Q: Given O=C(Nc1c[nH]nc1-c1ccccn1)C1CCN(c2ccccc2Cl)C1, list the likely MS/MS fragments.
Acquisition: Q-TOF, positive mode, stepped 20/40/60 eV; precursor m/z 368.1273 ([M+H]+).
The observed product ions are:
{368.128(100) | 180.058(52) | 161.083(44) | 138.011(23) | 208.053(15) | 350.118(13) | 241.109(10) | 111.000(6) | 173.083(6) | 178.043(6) | 190.042(4) | 140.027(3) | 106.066(3) | 143.074(3) | 211.099(3) | 130.066(3)}
